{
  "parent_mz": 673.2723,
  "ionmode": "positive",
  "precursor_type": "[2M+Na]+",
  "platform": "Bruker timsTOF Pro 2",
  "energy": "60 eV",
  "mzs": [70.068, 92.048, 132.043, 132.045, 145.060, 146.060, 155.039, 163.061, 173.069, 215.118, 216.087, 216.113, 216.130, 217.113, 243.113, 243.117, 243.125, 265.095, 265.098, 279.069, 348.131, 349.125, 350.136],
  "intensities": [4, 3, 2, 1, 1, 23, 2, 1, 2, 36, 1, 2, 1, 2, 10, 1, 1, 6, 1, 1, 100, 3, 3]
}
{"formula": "C18H19N3O3", "fragments": "348.131 C18H19N3NaO3+; 265.095 C14H14N2NaO2+; 243.113 C14H15N2O2+; 215.118 C13H15N2O+; 146.060 C9H8NO+", "smiles": "Cc1cc(C2CCCN2C(=O)COc2ccc(CC#N)cc2)no1"}
